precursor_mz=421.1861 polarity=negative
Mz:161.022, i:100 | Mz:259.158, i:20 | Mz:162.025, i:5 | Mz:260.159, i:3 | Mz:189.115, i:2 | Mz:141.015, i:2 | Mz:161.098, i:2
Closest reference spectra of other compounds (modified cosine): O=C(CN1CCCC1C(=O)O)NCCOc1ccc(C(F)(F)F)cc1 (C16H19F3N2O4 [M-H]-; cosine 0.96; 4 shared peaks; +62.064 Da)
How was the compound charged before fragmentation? [M-H]-
How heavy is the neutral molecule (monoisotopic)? 422.1930
Which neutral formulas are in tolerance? C21H25F3N4O2 (+1.0 ppm), C16H23FN10O3 (-1.2 ppm), C11H32ClFN10S2 (+2.0 ppm), C13H30ClF3N8S (-5.0 ppm), C18H29F3N4O2S (-7.0 ppm); 136 CHNOPSFCl formulas within 10 ppm
What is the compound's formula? C21H25F3N4O2
Peak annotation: 161.022 C7H4F3O-
Report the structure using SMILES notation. CC(C)(Oc1ccc(C(F)(F)F)cc1)C(=O)N1CCCC(c2n[nH]c(C3CC3)n2)C1
Exam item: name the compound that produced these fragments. 1-[3-(5-cyclopropyl-1H-1,2,4-triazol-3-yl)piperidin-1-yl]-2-methyl-2-[4-(trifluoromethyl)phenoxy]propan-1-one
Instrument: Bruker timsTOF Pro 2
CE: 40 eV
CCS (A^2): 201.7
